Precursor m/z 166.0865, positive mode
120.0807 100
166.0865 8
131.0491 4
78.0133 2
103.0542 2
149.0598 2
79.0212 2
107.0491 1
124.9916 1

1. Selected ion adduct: [M+H]+
2. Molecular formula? C9H11NO2
3. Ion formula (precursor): C9H12NO2+
4. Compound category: Carboxylic acids and derivatives / Amino acids, peptides, and analogues
5. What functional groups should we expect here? carboxylic acid, primary amine, benzene ring
6. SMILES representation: NC(Cc1ccccc1)C(=O)O
7. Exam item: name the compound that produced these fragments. phenylalanine
8. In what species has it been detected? Caenorhabditis elegans, Escherichia coli, Atractylodes lancea, among others
9. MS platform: Orbitrap ID-X
10. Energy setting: NCE 15%
